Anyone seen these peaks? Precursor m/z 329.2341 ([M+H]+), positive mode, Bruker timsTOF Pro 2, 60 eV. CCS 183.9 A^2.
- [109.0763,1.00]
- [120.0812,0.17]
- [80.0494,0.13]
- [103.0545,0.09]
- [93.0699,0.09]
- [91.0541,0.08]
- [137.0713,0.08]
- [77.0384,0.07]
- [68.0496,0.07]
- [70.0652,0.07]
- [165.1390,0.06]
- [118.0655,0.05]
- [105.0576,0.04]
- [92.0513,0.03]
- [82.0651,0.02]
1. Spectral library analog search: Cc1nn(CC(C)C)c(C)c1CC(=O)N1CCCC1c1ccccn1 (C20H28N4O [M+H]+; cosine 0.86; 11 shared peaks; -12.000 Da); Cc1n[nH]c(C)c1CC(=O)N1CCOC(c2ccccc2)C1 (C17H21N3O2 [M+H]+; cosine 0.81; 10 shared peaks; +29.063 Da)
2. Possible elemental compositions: C19H28N4O (+1.6 ppm), C19H36S2 (+3.0 ppm), C18H33ClN2O (-4.0 ppm), C16H32N4OS (-8.7 ppm); 14 CHNOPSFCl formulas within 10 ppm
3. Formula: C19H28N4O
4. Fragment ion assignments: 137.0713 C7H9N2O+; 120.0812 C8H10N+; 109.0763 C6H9N2+; 103.0545 C8H7+; 93.0699 C7H9+; 91.0541 C7H7+; 80.0494 C5H6N+; 77.0384 C6H5+
5. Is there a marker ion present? 70.0652 = pyrrolinium (proline/pyrrolidine immonium)
6. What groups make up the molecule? amide; pyrrolidine; pyrazole
7. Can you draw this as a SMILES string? Cc1c(CC(=O)N2CCCC2c2ccc[nH]2)c(C)nn1CC(C)C
